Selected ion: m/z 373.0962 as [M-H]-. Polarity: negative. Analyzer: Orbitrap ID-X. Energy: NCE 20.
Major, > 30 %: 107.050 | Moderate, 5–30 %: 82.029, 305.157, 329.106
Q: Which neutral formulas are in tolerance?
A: C19H19ClN2O4 (+0.4 ppm), C9H17ClF2N8O4 (+1.4 ppm), C7H19ClF4N8OS (+2.0 ppm), C12H16ClF5N6 (-2.8 ppm); 66 CHNOPSFCl formulas within 5 ppm
Q: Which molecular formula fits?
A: C19H19ClN2O4
Q: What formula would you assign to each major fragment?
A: 329.106 C18H18ClN2O2-, 107.050 C7H7O-, 82.029 C4H4NO-
Q: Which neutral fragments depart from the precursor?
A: CO2 (carbon dioxide) to 329.106
Q: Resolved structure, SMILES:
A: Cc1ccccc1OCC(=O)NCC1CN(c2cccc(Cl)c2)C(=O)O1
